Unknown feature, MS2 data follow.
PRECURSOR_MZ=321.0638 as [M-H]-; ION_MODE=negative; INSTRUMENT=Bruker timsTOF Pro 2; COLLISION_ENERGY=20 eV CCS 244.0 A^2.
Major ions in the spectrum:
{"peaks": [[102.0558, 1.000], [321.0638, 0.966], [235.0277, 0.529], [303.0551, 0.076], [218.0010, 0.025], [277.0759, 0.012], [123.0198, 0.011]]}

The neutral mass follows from [M-H]- as 321.0638 + 1.0073 = 322.0711 Da.
Of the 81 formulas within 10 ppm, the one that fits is C15H15ClN2O4 (-3.0 ppm, RDBE 9).
Can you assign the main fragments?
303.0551 C15H12ClN2O3-, loss of water (H2O)
235.0277 C11H8ClN2O2-, loss of C4H6O2
102.0558 C4H8NO2-, loss of C11H6ClNO2
Give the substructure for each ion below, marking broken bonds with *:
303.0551 *C(=O)C(C)CNC(=O)Cc1coc(-c2ccc(Cl)cc2)n1
235.0277 *NC(=O)Cc1coc(-c2ccc(Cl)cc2)n1
102.0558 *NCC(C)C(=O)O
Taken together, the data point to CC(CNC(=O)Cc1coc(-c2ccc(Cl)cc2)n1)C(=O)O (C15H15ClN2O4).
